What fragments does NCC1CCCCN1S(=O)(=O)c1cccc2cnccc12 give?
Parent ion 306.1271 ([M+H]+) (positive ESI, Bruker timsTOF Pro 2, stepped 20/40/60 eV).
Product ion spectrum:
[84.081, 90](C5H10N+) [101.039, 127] [128.050, 873](C9H6N+) [192.012, 193](C9H6NO2S+) [221.039, 113](C10H9N2O2S+) [235.055, 215](C11H11N2O2S+) [289.101, 999](C15H17N2O2S+) [306.128, 681](C15H20N3O2S+)
CCS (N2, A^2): 172.0
